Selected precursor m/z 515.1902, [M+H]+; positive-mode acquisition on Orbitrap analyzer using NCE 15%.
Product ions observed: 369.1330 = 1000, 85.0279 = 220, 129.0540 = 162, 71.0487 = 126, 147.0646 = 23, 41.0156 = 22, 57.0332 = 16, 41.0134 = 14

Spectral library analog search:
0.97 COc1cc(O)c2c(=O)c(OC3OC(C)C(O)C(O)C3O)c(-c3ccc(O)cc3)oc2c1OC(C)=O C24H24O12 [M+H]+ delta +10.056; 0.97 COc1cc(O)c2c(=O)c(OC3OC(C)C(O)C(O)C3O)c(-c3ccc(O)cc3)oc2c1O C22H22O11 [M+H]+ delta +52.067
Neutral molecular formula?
C27H30O10
Write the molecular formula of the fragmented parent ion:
C27H31O10+
What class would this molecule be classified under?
Flavonoids / Flavonoid glycosides
NPClassifier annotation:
Shikimates and Phenylpropanoids; Flavonoids
Elucidated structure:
COc1ccc(-c2oc3c(CC=C(C)C)c(O)cc(O)c3c(=O)c2OC2OC(C)C(O)C(O)C2O)cc1
Compound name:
Baohuoside I
Most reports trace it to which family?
Berberidaceae
